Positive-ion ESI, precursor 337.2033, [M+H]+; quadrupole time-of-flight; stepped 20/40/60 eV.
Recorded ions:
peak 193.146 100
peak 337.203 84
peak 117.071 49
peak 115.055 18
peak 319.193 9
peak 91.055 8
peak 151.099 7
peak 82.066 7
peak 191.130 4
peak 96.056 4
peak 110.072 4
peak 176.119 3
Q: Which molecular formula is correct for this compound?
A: C20H24N4O
Q: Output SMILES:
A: O=C(C1Cc2ccccc2C1)N1CCC(c2nncn2C2CC2)CC1
